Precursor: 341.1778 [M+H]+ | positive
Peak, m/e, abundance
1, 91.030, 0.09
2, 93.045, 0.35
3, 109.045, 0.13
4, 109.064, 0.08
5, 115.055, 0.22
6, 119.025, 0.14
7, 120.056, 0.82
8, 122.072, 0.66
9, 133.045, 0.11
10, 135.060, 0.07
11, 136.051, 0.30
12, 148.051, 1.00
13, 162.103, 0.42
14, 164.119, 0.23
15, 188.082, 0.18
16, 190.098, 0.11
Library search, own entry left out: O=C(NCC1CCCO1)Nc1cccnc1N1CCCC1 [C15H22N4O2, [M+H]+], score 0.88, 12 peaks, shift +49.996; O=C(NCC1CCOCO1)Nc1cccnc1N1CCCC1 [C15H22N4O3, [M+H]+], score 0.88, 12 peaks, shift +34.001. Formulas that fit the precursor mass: C16H22F2N4O2 (-1.6 ppm), C19H21FN4O (+1.7 ppm), C15H29FO5S (-4.3 ppm), C18H25FO5 (+5.6 ppm), C19H26F2OS (+9.6 ppm); 43 CHNOPSFCl formulas within 10 ppm. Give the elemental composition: C19H21FN4O. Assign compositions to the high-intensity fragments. 164.119 C9H14N3+, 162.103 C9H12N3+, 148.051 C7H6N3O+, 136.051 C6H6N3O+, 122.072 C6H8N3+, 120.056 C6H6N3+, 115.055 C9H7+, 93.045 C5H5N2+. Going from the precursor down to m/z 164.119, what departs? C10H8FNO. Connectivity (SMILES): O=C(Nc1cccnc1N1CCCC1)NC1CC1c1cccc(F)c1. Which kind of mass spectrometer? Bruker timsTOF Pro 2. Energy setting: 60 eV. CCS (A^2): 182.0.
